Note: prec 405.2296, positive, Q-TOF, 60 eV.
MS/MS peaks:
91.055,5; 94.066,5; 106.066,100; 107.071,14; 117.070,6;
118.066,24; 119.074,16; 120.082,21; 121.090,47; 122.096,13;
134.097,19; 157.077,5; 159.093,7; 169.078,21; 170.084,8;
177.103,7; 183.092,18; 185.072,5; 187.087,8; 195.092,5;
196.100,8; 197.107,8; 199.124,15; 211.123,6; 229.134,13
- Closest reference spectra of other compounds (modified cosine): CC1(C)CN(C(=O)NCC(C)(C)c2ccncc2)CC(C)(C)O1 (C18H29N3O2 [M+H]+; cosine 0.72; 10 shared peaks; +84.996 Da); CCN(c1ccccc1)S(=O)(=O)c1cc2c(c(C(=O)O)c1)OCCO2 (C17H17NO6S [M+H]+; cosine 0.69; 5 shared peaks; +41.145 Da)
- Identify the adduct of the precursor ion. [M+H]+
- Best-fit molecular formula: C24H28N4O2
- Fragmentation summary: 169.078 C11H9N2+; 121.090 C8H11N+; 120.082 C8H10N+; 118.066 C8H8N+; 106.066 C7H8N+
- Calc. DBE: 13
- In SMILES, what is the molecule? n1ccc(C(C)(C)CNC(=O)C2CCOC2c2ccnn2-c2ccccc2C)cc1
